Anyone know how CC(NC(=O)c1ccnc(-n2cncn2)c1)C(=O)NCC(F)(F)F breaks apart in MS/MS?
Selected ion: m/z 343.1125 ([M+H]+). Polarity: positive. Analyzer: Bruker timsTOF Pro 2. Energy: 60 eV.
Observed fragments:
[161.083 = 100.0; 119.061 = 52.3; 119.048 = 48.8; 91.030 = 48.0; 118.041 = 43.2; 146.036 = 38.1; 134.072 = 26.5; 189.078 = 24.8]
